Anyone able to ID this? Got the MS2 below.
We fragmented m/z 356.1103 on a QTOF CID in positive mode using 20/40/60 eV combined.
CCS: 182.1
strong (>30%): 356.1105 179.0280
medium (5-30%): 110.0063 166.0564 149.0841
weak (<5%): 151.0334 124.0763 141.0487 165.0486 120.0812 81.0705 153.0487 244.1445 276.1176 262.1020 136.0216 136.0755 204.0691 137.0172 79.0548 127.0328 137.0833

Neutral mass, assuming [M+H]+: 356.1103 - 1.0073 = 355.1030 Da.
Taking C15H21N3O3S2 from the 90 candidates at 10 ppm (+1.7 ppm error, RDBE 7).
Explaining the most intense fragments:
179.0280 C8H7N2OS+, loss of C7H15NO2S
151.0334 C7H7N2S+, loss of C8H15NO3S
110.0063 C5H4NS+, loss of C10H18N2O3S
Suggested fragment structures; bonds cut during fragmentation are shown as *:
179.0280 *C(=O)c1cc2c(C)nn(C)c2s1
151.0334 *c1cc2c(C)nn(C)c2s1
The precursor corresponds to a C15H21N3O3S2 species with structure Cc1nn(C)c2sc(C(=O)N3CCCCC3CS(C)(=O)=O)cc12.
